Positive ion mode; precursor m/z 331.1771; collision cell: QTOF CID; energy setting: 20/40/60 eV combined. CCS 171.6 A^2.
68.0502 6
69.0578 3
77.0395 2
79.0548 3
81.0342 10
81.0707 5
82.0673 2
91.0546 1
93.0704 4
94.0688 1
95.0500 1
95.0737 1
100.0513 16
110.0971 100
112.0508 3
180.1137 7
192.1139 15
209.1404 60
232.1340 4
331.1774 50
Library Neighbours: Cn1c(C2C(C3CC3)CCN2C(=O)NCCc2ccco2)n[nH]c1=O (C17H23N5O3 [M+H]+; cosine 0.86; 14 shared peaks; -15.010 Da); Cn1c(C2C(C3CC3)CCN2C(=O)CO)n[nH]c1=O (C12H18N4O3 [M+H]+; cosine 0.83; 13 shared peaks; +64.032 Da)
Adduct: [M+H]+
Neutral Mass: 330.1692
Formula: C17H22N4O3
Fragments: 209.1404 C10H17N4O+; 110.0971 C7H12N+; 100.0513 C3H6N3O+
Smiles: Cn1c(C2C(C3CC3)CCN2C(=O)CCc2ccco2)n[nH]c1=O
Name: 3-{3-cyclopropyl-1-[3-(furan-2-yl)propanoyl]pyrrolidin-2-yl}-4-methyl-4,5-dihydro-1H-1,2,4-triazol-5-one
